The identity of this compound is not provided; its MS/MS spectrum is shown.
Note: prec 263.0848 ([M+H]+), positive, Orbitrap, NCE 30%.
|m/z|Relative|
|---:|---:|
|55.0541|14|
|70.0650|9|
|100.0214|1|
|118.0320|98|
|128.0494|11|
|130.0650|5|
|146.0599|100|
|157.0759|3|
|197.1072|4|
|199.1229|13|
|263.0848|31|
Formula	C13H14N2O2S
Smiles	O=S(=O)(c1ccc2ccccc2n1)N1CCCC1
